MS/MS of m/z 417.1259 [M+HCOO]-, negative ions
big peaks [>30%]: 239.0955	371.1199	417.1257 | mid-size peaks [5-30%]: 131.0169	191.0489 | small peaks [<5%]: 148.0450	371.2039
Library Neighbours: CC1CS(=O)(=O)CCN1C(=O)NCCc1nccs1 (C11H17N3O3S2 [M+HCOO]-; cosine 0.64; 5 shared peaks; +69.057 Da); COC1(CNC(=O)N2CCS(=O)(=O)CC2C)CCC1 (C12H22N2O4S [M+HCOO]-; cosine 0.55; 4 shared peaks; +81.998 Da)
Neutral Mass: 372.1274
Candidate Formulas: C17H25ClN2O3S (+0.7 ppm), C10H16F4N8O3 (-1.2 ppm), C15H21F5N2OS (-4.8 ppm), C20H21ClN2O3 (+9.7 ppm); 111 CHNOPSFCl formulas within 10 ppm
Formula: C17H25ClN2O3S
Precursor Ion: C18H26ClN2O5S-
Fragments: 371.1199 C17H24ClN2O3S-, 239.0955 C12H16ClN2O-, 191.0489 C6H11N2O3S-, 148.0450 C5H10NO2S-, 131.0169 C5H7O2S-
Neutral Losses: CH2O2 (formic acid from the adduct) to 371.1199
Smiles: O=C(NCC(c1ccc(Cl)cc1)C(C)C)NCC1CCCS1(=O)=O
Instrument: Bruker timsTOF Pro 2
Collision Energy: 20 eV
Ccs: 197.6
